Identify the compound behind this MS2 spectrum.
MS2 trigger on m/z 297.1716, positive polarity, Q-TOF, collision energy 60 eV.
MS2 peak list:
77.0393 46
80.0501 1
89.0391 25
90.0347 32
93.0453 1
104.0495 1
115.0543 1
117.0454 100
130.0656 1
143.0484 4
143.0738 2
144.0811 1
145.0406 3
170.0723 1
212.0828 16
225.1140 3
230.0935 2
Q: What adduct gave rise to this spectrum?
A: [M+H]+
Q: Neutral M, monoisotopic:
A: 296.1637
Q: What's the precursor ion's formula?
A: C17H21N4O+
Q: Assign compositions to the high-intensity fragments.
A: 212.0828 C12H10N3O+, 77.0393 C6H5+
Q: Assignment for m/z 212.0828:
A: C12H10N3O+
Q: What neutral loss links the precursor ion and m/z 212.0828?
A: C5H11N
Q: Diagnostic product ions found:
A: 77.0393 = phenyl
Q: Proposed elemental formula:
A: C17H20N4O
Q: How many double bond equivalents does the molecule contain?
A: 10
Q: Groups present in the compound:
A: amide; benzene ring
Q: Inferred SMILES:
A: CN(CC1CC1)C(=O)c1nc(C2CC2)n(-c2ccccc2)n1
